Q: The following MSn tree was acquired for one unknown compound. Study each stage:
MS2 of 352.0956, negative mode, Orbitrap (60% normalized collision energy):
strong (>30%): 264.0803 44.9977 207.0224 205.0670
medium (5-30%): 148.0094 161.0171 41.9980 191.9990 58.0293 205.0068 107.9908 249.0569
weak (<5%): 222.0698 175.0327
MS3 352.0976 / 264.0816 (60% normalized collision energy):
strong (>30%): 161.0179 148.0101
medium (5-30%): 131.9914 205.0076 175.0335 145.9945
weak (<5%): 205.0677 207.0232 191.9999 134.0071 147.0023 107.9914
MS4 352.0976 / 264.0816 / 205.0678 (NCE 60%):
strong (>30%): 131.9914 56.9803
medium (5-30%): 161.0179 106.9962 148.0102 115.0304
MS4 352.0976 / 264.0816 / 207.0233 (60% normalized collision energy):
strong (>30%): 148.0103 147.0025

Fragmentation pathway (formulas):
C15H18N3O5S-, minus C3H4O3 gives C12H14N3O2S-, minus C2H3O2 gives C10H11N3S-
C15H18N3O5S-, minus C3H4O3 gives C12H14N3O2S-, minus C3H7N gives C9H7N2O2S-
Precursor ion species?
[M+HCOO]-
Based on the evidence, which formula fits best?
C14H17N3O3S
Candidate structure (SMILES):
COC(=O)c1cnc(NCCCNC(C)=O)c2ccsc12
